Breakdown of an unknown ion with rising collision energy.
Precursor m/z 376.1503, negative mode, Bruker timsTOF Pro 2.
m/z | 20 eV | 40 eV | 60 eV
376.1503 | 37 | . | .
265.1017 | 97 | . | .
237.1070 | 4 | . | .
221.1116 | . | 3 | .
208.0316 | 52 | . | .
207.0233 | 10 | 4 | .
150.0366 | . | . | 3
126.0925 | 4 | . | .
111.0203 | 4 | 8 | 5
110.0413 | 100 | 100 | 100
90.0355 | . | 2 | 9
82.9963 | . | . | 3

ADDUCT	[M-H]-
FRAGMENTS	265.1017 C13H17N2O2S-, 207.0233 C9H7N2O2S-, 110.0413 C6H5FN-
FORMULA	C19H24FN3O2S
SMILES	CC(C)(C)N(CC(=O)NCc1cccs1)CC(=O)Nc1ccc(F)cc1
